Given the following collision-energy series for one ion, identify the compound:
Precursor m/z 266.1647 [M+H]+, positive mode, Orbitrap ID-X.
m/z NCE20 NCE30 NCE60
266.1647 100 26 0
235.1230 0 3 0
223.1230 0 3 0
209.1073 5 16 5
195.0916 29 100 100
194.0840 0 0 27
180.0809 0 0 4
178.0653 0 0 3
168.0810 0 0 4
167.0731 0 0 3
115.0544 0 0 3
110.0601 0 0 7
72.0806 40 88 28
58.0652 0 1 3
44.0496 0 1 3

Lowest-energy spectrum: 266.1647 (C17H20N3+) on top. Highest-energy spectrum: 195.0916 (C13H11N2+) on top.
FRAGMENTS: 209.1073 C14H13N2+, 195.0916 C13H11N2+, 194.0840 C13H10N2+, 72.0806 C4H10N+
FORMULA: C17H19N3
CLASS: Organoheterocyclic compounds > Piperazinoazepines
NAME: mirtazapine
SMILES: CN1CCN2c3ncccc3Cc3ccccc3C2C1
